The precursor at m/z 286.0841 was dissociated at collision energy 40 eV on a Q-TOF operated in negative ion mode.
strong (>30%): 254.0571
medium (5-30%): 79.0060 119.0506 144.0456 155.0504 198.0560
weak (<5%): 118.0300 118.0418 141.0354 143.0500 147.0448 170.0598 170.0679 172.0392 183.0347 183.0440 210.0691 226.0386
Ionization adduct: [M-H]-
Best-fit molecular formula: C14H13N3O4
Major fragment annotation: 254.0571 C13H8N3O3-, 144.0456 C9H6NO-, 119.0506 C8H7O-, 79.0060 C4HNO-
Give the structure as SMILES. COC(=O)c1n[nH]cc1NC(=O)c1ccc2c(c1)CCO2
